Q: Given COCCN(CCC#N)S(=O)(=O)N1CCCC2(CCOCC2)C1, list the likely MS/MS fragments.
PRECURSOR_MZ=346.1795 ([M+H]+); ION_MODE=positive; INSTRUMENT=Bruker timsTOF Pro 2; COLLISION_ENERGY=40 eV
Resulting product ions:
Peak m/z  rel_int  annotation
79.055  124  C6H7+
81.071  113  C6H9+
88.077  402  C4H10NO+
91.055  265  C7H7+
93.071  261  C7H9+
97.076  305  C5H9N2+
105.070  122  C8H9+
110.073  214
110.097  999  C7H12N+
112.113  137  C7H14N+
119.086  183  C9H11+
123.081  120  C8H11O+
126.092  86  C7H12NO+
128.054  130  C6H10NS+
152.108  133  C9H14NO+
154.123  390  C9H16NO+
